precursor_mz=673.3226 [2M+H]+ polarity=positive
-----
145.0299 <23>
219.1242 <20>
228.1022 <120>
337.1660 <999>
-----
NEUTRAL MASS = 336.1586
FORMULA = C19H20N4O2
FRAGMENTS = 337.1660 C19H21N4O2+; 228.1022 C14H14NO2+
RDBE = 12
SMILES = c1ccnnc1N(C)C1CCN(C(=O)c2cc3ccccc3o2)CC1
NAME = N-[1-(1-benzofuran-2-carbonyl)piperidin-4-yl]-N-methylpyridazin-3-amine
INSTRUMENT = Bruker timsTOF Pro 2
COLLISION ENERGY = 40 eV
CCS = 246.3
